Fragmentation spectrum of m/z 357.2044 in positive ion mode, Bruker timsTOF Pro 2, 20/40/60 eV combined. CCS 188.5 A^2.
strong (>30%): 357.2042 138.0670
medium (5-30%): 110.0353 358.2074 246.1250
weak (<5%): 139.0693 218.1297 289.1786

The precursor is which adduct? [M+H]+
Based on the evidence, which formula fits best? C18H24N6O2
Moieties: amide, pyrrolidine
Annotated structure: CCn1nc(C)c(C(=O)N2CC3CCCC3(c3nnc(C4CC4)o3)C2)n1
